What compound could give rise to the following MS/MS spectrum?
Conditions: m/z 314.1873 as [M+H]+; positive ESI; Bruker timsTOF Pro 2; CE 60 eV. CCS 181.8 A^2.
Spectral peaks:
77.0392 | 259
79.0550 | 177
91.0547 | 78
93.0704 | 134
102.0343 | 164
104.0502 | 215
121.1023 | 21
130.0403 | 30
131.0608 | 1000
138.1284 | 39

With [M+H]+ as the ion type, we get M = 314.1873 - 1.0073 = 313.1800.
Mass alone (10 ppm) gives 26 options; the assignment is C18H23N3O2, error +3.2 ppm, RDBE 9.
Explained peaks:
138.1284 C9H16N+, loss of C9H8N2O2
131.0608 C8H7N2+, loss of C10H17NO2
104.0502 C7H6N+, loss of C11H18N2O2
102.0343 C7H4N+, loss of C11H20N2O2
93.0704 C7H9+, loss of C11H15N3O2
91.0547 C7H7+, loss of C11H17N3O2
79.0550 C6H7+, loss of C12H17N3O2
77.0392 C6H5+, loss of C12H19N3O2; phenyl
Match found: C18H23N3O2 / N#Cc1ccc(NCC(=O)N2CCC(O)C23CCCCC3)cc1
